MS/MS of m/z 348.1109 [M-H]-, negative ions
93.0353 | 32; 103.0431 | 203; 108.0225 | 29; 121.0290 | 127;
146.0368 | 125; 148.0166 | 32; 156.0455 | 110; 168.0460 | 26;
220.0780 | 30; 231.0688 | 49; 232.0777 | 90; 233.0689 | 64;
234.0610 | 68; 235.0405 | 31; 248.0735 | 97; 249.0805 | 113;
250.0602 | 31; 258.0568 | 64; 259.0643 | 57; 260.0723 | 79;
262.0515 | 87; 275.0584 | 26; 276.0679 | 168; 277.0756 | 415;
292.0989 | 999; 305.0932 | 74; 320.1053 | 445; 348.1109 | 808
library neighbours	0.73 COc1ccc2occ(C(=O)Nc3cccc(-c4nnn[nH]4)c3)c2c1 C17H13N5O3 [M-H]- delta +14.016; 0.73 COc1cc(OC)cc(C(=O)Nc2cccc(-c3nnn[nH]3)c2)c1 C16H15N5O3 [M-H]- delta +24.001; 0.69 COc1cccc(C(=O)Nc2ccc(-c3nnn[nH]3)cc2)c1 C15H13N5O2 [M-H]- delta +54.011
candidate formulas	C11H20F4N3O3P (+1.0 ppm), C18H15N5O3 (+2.0 ppm), C10H25ClFN5OS2 (+2.5 ppm), C16H12FN9 (-5.1 ppm), C17H19NO7 (+5.8 ppm); 77 CHNOPSFCl formulas within 10 ppm
formula	C18H15N5O3
name	5-methoxy-2-methyl-N-[3-(1H-1,2,3,4-tetrazol-5-yl)phenyl]-1-benzofuran-3-carboxamide
smiles	COc1ccc2oc(C)c(C(=O)Nc3cccc(-c4nnn[nH]4)c3)c2c1
instrument	Bruker timsTOF Pro 2
collision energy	20/40/60 eV combined
ccs	183.5
